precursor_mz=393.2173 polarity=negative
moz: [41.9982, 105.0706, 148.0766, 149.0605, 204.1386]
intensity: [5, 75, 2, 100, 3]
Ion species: [M-H]-
Possible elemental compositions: C21H34ClF3O (-1.1 ppm), C24H30N2O3 (-2.7 ppm), C15H32FN6O3P (-3.0 ppm), C22H29F3N2O (+3.5 ppm); 28 CHNOPSFCl formulas within 5 ppm
Predicted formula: C24H30N2O3
Which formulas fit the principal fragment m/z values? 149.0605 C9H9O2-; 105.0706 C8H9-; 41.9982 CNO-
Identify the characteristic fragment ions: 41.9982 = cyanate
Which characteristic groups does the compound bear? amide, benzene ring
Name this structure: chromafenozide
Any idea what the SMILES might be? Cc1cc(C)cc(C(=O)N(NC(=O)c2ccc3c(c2C)CCCO3)C(C)(C)C)c1
Instrument: Orbitrap ID-X
CE: NCE 60
